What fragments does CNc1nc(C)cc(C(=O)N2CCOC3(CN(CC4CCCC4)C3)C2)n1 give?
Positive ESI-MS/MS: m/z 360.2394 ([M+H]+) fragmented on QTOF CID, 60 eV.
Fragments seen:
68.0504 (I=5) "C4H6N+"
78.0345 (I=4) "C5H4N+"
79.0551 (I=3) "C6H7+"
81.0455 (I=44)
82.0660 (I=4) "C5H8N+"
83.0862 (I=44) "C6H11+"
95.0610 (I=100) "C5H7N2+"
98.0599 (I=2) "C5H8NO+"
105.0450 (I=3) "C6H5N2+"
107.0482 (I=3) "C7H7O+"
112.1125 (I=9) "C7H14N+"
121.0772 (I=2) "C7H9N2+"
122.0719 (I=72) "C6H8N3+"
149.0813 (I=17) "C7H9N4+"
160.0868 (I=4) "C9H10N3+"
162.1024 (I=3) "C9H12N3+"
193.1089 (I=6) "C9H13N4O+"
CCS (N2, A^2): 197.8
